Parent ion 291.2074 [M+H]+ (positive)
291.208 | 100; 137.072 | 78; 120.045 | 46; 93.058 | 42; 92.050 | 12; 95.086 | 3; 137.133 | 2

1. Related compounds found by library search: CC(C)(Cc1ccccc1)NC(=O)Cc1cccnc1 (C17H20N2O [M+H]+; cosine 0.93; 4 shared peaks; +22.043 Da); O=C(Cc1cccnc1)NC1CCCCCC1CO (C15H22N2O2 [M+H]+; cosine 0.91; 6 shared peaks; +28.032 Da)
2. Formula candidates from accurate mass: C17H26N2O2 (+2.4 ppm), C15H31O3P (-3.3 ppm), C16H31ClO2 (-3.9 ppm), C12H27ClN6 (+5.3 ppm), C14H30N2O2S (-9.2 ppm); 8 CHNOPSFCl formulas within 10 ppm
3. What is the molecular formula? C17H26N2O2
4. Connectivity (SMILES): CC1CC(C)(C)CC(CO)(NC(=O)Cc2cccnc2)C1
5. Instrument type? Bruker timsTOF Pro 2
6. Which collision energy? 20/40/60 eV combined
7. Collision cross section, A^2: 179.3
